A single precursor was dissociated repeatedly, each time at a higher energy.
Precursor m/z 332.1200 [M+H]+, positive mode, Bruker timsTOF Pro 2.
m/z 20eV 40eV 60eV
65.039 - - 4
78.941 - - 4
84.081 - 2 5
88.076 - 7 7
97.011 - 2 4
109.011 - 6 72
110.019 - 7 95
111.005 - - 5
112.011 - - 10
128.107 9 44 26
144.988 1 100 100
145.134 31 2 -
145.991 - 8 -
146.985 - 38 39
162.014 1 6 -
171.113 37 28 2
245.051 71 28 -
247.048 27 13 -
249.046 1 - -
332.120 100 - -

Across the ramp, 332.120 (C14H23ClN3O2S+) is the base peak at the low end and 144.988 (C6H6ClS+) at the high end.
fragments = 245.051 C10H14ClN2OS+, 171.113 C8H15N2O2+, 145.134 C7H17N2O+, 144.988 C6H6ClS+, 128.107 C7H14NO+, 110.019 C6H6S+, 109.011 C6H5S+
formula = C14H22ClN3O2S
smiles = CC(CNC(=O)NCCc1ccc(Cl)s1)N1CCOCC1
name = 3-[2-(5-chlorothiophen-2-yl)ethyl]-1-[2-(morpholin-4-yl)propyl]urea
